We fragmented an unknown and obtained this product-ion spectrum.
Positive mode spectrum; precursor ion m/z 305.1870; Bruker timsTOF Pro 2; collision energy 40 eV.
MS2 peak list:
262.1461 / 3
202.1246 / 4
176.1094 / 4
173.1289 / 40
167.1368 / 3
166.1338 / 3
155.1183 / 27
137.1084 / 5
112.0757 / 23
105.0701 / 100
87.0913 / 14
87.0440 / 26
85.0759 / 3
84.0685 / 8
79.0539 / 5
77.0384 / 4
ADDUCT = [M+H]+
FORMULA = C17H24N2O3
SMILES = Cc1ccccc1CC(=O)N1CCN(CCCC(=O)O)CC1
